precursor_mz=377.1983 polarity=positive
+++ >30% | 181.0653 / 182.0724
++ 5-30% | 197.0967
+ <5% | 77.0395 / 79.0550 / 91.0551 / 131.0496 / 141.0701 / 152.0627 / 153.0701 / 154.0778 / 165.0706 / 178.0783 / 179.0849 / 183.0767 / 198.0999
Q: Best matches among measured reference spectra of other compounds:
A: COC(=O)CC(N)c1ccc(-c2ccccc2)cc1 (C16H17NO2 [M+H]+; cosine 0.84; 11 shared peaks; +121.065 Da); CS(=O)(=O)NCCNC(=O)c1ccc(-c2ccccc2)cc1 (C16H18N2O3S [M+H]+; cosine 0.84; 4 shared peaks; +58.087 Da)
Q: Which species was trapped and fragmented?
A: [M+H]+
Q: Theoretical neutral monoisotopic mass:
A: 376.1899
Q: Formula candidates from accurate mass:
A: C18H32O6S (-2.5 ppm), C22H24N4O2 (+2.9 ppm), C14H28N6O4S (+4.6 ppm), C19H28N4O2S (-6.0 ppm), C12H30FN4O6P (+6.2 ppm); 67 CHNOPSFCl formulas within 10 ppm
Q: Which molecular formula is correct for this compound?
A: C22H24N4O2
Q: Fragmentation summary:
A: 197.0967 C14H13O+, 181.0653 C13H9O+, 178.0783 C14H10+, 154.0778 C12H10+, 153.0701 C12H9+
Q: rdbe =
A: 13
Q: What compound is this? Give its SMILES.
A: COc1ccccc1-c1ccc(CNC2CCN(c3cnn(C)c3)C2=O)cc1
Q: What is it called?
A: 3-[({2'-methoxy-[1,1'-biphenyl]-4-yl}methyl)amino]-1-(1-methyl-1H-pyrazol-4-yl)pyrrolidin-2-one
Q: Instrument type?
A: Bruker timsTOF Pro 2
Q: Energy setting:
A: 60 eV
Q: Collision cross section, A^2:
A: 205.8
